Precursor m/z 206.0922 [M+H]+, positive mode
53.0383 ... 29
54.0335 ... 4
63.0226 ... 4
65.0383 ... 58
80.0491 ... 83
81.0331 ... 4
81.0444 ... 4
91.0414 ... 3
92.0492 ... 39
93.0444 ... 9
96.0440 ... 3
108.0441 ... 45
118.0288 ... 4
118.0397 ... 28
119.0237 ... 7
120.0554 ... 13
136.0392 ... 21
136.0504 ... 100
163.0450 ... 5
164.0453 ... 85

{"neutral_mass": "205.0851", "formula": "C10H11N3O2", "smiles": "c1nc2c(cnn2C(C)C)cc1C(=O)O", "instrument": "Orbitrap ID-X", "collision_energy": "NCE 60%"}
